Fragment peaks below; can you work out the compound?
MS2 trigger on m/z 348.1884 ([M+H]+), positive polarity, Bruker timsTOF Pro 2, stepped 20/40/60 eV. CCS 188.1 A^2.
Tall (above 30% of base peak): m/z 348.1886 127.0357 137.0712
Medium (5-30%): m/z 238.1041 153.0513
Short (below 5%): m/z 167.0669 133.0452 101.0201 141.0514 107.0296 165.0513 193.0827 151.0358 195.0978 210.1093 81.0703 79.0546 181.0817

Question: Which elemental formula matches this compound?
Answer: C19H23F2N3O
Question: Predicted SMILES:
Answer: Cc1nn(C)c(C)c1C(=O)N1CCC(Cc2ccc(F)c(F)c2)CC1
